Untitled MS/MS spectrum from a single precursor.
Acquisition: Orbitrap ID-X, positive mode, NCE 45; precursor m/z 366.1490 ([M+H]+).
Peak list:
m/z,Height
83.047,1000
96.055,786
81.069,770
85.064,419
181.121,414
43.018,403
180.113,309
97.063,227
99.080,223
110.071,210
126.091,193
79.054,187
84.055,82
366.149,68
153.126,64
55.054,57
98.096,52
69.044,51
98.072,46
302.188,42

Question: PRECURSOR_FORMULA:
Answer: C17H24N3O4S+
Question: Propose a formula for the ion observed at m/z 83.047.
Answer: C3H5N3+
Question: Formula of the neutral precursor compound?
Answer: C17H23N3O4S
Question: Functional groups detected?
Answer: sulfonamide; benzene ring; pyrazole
Question: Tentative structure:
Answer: c1ccccc1OCCS(=O)(=O)Nc1cnn(CC2CCCCO2)c1
